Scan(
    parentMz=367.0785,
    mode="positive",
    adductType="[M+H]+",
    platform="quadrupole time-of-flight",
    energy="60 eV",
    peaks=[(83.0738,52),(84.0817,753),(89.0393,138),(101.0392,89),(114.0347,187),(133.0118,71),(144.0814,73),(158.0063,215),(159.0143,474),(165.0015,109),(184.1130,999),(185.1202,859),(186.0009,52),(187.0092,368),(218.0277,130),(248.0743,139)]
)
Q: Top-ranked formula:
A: C16H18N2O4S2
Q: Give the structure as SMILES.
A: c1sc(C(=O)OC)nc1-c1ccc(S(=O)(=O)N2CCCCC2)cc1
